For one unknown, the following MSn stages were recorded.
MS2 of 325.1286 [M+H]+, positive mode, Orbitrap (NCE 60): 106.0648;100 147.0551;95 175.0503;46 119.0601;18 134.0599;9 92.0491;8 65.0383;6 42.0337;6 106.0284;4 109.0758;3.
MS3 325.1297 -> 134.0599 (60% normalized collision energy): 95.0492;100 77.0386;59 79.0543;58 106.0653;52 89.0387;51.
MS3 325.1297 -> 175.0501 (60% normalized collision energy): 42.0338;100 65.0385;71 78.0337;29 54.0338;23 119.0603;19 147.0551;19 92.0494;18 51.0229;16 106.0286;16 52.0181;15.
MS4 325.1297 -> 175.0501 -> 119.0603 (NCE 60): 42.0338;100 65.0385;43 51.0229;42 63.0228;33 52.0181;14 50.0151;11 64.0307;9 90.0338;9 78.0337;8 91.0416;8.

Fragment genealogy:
C17H17N4O3+ -(C9H9N3O2)-> C8H8NO+
C17H17N4O3+ -(C8H10N2O)-> C9H7N2O2+ -(C2O2)-> C7H7N2+
formula	C17H16N4O3
smiles	Cn1cc(C(=O)NCc2ccc(C(N)=O)cc2)c(-c2ccoc2)n1
